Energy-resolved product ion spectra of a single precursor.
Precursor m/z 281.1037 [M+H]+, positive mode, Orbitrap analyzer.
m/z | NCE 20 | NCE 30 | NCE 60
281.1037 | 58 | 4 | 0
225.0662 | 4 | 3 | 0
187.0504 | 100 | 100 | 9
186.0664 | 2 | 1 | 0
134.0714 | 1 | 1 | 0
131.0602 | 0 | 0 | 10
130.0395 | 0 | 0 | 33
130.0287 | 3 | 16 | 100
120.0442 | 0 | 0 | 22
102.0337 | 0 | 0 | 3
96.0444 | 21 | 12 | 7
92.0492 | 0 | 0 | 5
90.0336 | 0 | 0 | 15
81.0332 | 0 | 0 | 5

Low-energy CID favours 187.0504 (C10H7N2O2+), whereas high-energy CID favours 130.0287 (C8H4NO+).
Formula	C15H12N4O2
Smiles	c1cnccc1NC(=O)c1ccccc1-c1nc(C)no1
